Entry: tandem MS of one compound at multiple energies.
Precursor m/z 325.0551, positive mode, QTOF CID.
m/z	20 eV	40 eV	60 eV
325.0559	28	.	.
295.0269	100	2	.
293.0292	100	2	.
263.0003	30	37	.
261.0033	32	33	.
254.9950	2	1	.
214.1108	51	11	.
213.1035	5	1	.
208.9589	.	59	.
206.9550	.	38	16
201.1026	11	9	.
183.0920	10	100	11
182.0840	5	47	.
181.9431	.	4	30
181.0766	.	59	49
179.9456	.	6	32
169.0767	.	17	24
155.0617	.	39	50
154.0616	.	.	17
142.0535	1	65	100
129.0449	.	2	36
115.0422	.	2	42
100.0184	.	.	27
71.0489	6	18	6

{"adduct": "[M+H]+", "formula": "C14H17BrN2O2", "smiles": "C1C(OC)CN(c2ccc(C#N)cc2Br)C1COC", "name": "3-bromo-4-[(2S,4S)-4-methoxy-2-(methoxymethyl)pyrrolidin-1-yl]benzonitrile"}
